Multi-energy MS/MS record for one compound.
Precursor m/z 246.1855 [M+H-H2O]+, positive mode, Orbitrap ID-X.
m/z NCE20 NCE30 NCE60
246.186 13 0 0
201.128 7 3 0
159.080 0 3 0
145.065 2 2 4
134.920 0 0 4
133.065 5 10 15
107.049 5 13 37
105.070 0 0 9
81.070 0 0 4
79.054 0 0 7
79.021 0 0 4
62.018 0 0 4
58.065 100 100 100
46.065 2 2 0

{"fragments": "133.065 C9H9O+; 107.049 C7H7O+; 58.065 C3H8N+", "formula": "C16H25NO2", "class": "Alcohols and polyols", "smiles": "CN(C)CC(c1ccc(O)cc1)C1(O)CCCCC1", "name": "Desvenlafaxine"}
